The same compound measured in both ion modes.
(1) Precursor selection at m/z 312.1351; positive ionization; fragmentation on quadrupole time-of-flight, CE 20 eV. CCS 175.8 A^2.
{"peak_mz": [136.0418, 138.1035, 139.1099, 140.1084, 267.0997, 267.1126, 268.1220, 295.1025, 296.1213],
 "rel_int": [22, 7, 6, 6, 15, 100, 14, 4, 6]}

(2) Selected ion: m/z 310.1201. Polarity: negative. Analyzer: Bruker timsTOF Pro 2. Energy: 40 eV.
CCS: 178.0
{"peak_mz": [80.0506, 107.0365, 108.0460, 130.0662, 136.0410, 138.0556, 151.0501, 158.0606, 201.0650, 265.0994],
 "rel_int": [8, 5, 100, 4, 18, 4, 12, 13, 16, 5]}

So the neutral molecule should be 311.1278 from 312.1351 as [M+H]+, 311.1274 from 310.1201 as [M-H]-.
Give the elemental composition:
C17H17N3O3
Fragment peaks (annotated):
from the [M-H]- precursor, 201.0650 C11H9N2O2-; 158.0606 C10H8NO-; 151.0501 C7H7N2O2-; 136.0410 C7H6NO2-; 108.0460 C6H6NO-
Which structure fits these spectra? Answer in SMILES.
Cc1cc(C(=O)N2Cc3ccccc3CC2C(N)=O)cc(=O)[nH]1
What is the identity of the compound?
(3S)-2-(2-hydroxy-6-methylpyridine-4-carbonyl)-1,2,3,4-tetrahydroisoquinoline-3-carboxamide
